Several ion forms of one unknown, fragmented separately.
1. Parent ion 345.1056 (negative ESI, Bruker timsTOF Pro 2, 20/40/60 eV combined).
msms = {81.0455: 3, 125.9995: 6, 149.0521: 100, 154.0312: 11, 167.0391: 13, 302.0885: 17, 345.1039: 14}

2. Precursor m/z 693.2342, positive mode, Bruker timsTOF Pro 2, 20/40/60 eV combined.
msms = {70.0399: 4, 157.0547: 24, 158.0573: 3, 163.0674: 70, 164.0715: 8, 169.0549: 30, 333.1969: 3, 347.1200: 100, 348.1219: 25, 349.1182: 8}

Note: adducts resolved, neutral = 346.1129 from 345.1056 as [M-H]-, 346.1135 from 693.2342 as [2M+H]+.
Elemental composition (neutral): C14H15FN8S
Assign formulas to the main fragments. from the [2M+H]+ precursor, 347.1200 C14H16FN8S+; 169.0549 C6H9N4S+; 157.0547 C5H9N4S+
Report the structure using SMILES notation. Cc1ccc(F)c(-n2nnnc2CSc2nnc(N)n2C2CC2)c1
